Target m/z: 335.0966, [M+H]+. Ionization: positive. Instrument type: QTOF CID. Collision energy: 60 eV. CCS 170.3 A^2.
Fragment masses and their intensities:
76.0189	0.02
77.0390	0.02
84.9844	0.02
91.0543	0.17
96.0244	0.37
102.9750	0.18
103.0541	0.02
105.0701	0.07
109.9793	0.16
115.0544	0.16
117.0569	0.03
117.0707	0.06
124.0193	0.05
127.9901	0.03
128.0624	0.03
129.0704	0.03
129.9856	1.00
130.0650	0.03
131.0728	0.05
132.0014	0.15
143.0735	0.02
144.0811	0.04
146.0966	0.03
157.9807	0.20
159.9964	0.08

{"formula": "C17H16ClFN2O2", "smiles": "CC1(c2ccccc2)CN(C(=O)c2cncc(F)c2Cl)CCO1"}
